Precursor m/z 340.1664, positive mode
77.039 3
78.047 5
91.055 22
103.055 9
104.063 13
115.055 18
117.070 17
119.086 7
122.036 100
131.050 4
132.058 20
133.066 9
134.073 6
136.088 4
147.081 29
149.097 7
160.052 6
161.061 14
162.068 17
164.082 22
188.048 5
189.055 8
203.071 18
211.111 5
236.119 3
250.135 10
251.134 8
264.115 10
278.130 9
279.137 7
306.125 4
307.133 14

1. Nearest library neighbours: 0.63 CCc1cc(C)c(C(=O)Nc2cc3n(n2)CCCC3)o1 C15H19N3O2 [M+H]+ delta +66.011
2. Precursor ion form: [M+H]+
3. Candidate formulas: C12H27ClN5O2P (+0.1 ppm), C19H21N3O3 (+2.5 ppm), C11H26ClN7OS (-5.0 ppm), C24H21NO (-9.4 ppm); 44 CHNOPSFCl formulas within 10 ppm
4. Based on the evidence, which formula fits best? C19H21N3O3
5. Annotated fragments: 164.082 C8H10N3O+; 147.081 C10H11O+; 132.058 C7H6N3+; 122.036 C5H4N3O+; 115.055 C9H7+
6. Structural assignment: COc1cc(C)cc2c(C)c(C(=O)Nc3cc4n(n3)CCCC4)oc12
7. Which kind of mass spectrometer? Bruker timsTOF Pro 2
8. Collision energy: 60 eV
9. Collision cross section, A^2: 187.6
